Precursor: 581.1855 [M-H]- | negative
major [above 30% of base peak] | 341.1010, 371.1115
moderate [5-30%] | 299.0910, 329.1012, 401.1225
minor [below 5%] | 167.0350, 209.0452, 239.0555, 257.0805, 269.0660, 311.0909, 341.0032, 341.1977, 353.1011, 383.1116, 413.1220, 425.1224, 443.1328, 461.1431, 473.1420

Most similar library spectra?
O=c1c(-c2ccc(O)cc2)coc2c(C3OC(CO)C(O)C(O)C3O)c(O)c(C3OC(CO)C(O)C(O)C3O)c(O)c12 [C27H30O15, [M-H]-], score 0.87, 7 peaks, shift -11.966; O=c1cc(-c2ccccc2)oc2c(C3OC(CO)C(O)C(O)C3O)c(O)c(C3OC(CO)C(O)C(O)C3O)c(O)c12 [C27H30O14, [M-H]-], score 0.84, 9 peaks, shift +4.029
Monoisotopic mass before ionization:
582.1949
Formula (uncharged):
C27H34O14
Major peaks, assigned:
401.1225 C21H21O8-, 371.1115 C20H19O7-, 341.1010 C19H17O6-
Class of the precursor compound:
Phenylpropanoids and polyketides > Linear 1,3-diarylpropanoids > Chalcones and dihydrochalcones
Structure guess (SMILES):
O=C(CCc1ccccc1)c1c(O)c(C2OC(CO)C(O)C(O)C2O)c(O)c(C2OC(CO)C(O)C(O)C2O)c1O
Give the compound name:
1-[2,4,6-Trihydroxy-3,5-bis(beta-D-glucopyranosyl)phenyl]-3-phenyl-1-propanone
Instrument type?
Orbitrap ID-X
Energy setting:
30% (normalized)
